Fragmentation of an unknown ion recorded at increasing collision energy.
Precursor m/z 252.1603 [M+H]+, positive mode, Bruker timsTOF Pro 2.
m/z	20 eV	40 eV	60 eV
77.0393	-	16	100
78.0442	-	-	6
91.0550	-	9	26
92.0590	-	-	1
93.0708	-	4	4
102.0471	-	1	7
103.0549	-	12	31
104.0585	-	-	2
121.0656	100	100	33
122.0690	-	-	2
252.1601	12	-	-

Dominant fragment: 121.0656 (C8H9O+) at low energy, 77.0393 (C6H5+) at high energy.
Formula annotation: C14H21NO3. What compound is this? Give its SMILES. Cc1ccc(CNC2(CCO)CCOC2)cc1O.
